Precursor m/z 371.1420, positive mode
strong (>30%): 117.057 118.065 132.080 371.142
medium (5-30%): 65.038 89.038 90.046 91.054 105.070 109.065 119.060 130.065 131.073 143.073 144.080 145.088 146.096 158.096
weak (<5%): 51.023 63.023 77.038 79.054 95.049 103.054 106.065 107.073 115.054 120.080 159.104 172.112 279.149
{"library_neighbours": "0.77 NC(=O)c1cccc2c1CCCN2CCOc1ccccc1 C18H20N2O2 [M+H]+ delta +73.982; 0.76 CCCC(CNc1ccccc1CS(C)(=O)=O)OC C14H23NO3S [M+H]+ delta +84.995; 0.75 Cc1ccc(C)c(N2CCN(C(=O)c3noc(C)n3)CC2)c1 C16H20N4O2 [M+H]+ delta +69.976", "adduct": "[M+H]+", "formula": "C20H22N2O3S", "fragments": "158.096 C11H12N+, 132.080 C9H10N+, 130.065 C9H8N+, 118.065 C8H8N+, 117.057 C8H7N+, 105.070 C8H9+, 91.054 C7H7+, 89.038 C7H5+", "smiles": "Cc1ccc(N2C(=O)N(c3cccc(C)c3C)C3CS(=O)(=O)CC32)cc1", "instrument": "Orbitrap ID-X, MSn scans merged into one pseudo-MS2", "collision_energy": "merged NCE 20/40/60"}
